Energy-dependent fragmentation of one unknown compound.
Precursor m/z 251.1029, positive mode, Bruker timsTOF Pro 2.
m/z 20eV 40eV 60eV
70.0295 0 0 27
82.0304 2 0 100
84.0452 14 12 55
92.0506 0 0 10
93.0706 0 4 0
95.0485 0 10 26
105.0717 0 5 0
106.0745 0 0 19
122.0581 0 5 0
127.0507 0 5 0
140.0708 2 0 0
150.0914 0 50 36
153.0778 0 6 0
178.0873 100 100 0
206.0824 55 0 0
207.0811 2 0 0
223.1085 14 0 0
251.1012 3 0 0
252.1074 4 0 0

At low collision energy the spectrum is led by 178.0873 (C10H12NO2+); at high energy, 82.0304 (C4H4NO+) takes over.
adduct: [M+H]+
fragments: 223.1085 C11H15N2O3+; 206.0824 C11H12NO3+; 178.0873 C10H12NO2+; 150.0914 C9H12NO+; 95.0485 C6H7O+; 84.0452 C4H6NO+; 82.0304 C4H4NO+; 70.0295 C3H4NO+
formula: C12H14N2O4
smiles: O=C1CCC(N2C(=O)C3CCCC3C2=O)C(=O)N1
name: 3-{1,3-dioxo-octahydrocyclopenta[c]pyrrol-2-yl}piperidine-2,6-dione
